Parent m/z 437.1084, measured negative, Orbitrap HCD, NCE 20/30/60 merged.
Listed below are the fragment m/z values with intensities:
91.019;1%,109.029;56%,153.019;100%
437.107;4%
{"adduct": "[M-H]-", "formula": "C20H22O11", "fragments": "153.019 C7H5O4-; 109.029 C6H5O2-", "class": "Organooxygen compounds / Carbohydrates and carbohydrate conjugates", "groups": "ester; phenol; alcohol; glycoside; benzene ring", "name": "Oreganol", "smiles": "O=C(OCc1ccc(OC2OC(CO)C(O)C(O)C2O)c(O)c1)c1ccc(O)c(O)c1"}
